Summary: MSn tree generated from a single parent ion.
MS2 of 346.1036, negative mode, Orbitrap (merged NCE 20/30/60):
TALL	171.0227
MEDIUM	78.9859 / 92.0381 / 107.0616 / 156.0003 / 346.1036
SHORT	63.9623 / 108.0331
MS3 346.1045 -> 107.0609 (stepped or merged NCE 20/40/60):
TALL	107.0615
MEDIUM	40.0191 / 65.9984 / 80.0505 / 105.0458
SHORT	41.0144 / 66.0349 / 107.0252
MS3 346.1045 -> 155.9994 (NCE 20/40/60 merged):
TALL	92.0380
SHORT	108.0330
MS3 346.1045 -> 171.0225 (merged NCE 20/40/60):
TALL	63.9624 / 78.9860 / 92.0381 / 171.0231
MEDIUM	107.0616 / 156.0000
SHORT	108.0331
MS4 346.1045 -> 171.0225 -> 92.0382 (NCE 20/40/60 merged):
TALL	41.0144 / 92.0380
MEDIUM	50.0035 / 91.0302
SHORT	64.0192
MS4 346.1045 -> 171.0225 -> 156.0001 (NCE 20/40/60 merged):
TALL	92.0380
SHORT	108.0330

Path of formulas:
C14H18F2N3O3S- -(C8H11F2NO3S)-> C6H7N2-
C14H18F2N3O3S- -(C9H14F2NO)-> C5H4N2O2S-
C14H18F2N3O3S- -(C8H11F2NO)-> C6H7N2O2S- -(CH3O2S)-> C5H4N2-
C14H18F2N3O3S- -(C8H11F2NO)-> C6H7N2O2S- -(CH3)-> C5H4N2O2S-
What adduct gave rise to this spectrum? [M-H]-
So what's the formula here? C14H19F2N3O3S
Annotated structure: C1CC(CCNC(=O)Nc2cc(S(C)(=O)=O)ccn2)CC1(F)F
